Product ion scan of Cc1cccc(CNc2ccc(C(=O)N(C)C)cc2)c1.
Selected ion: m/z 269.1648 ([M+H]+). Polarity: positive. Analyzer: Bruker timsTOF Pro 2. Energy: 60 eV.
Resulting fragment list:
dominant (>30%):
105.0703 [C8H9+] / 77.0394 [C6H5+]
intermediate (5-30%):
103.0547 [C8H7+] / 79.0549 [C6H7+]
minor (<5%):
91.0427 [C6H5N+] / 72.0453 [C3H6NO+]
Ion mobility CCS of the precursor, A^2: 171.4
